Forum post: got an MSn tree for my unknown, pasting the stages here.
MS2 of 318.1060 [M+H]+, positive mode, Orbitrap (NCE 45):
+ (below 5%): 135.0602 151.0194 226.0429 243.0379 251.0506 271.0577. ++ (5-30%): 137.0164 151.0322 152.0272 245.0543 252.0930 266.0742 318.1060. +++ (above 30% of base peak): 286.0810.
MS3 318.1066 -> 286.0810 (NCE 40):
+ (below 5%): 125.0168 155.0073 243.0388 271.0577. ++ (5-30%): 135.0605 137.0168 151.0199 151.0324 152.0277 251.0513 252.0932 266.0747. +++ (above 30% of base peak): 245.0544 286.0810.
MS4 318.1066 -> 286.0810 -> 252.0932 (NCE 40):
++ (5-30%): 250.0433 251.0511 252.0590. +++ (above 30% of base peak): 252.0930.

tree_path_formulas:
C16H17FN3OS+ -(CH4O)-> C15H13FN3S+ -(H2S)-> C15H11FN3+
Q: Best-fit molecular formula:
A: C16H16FN3OS
Q: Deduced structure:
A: n1c(NCC(C)(OC)c2ccccc2F)sc2ccncc12
